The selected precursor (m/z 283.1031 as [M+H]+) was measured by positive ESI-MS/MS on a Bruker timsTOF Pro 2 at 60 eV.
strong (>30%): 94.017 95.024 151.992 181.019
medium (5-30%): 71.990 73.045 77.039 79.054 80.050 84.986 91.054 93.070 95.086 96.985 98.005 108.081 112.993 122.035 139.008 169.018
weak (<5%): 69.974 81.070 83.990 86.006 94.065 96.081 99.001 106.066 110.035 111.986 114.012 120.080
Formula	C12H15FN4OS
Rdbe	7
Smiles	o1ccc(-c2nnc(N3CCCC(CCF)C3)s2)n1
